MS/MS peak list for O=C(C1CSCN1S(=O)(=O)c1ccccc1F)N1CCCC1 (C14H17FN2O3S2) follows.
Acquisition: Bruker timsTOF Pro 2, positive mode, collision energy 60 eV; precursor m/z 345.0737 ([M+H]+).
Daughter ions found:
95.0297: 100; 86.0062: 18; 75.0231: 17; 84.0811: 16; 123.0358: 9;
158.9918: 8; 72.0811: 6; 111.0248: 6; 74.0154: 6; 142.9967: 4;
70.0654: 3; 83.0296: 3; 88.0217: 3; 130.0694: 2; 126.0921: 2;
115.0020: 2
CCS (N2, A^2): 168.5
